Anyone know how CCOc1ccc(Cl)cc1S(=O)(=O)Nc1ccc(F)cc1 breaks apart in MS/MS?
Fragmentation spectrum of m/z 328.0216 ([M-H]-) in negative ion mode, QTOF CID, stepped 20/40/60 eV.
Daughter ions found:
strong (>30%): 299.9908 328.0222
medium (5-30%): 110.0415 125.9872 141.9826 215.0143 234.0127 235.0203
